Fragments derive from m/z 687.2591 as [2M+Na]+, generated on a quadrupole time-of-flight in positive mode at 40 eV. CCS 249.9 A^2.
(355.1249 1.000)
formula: C15H19F3N2O3
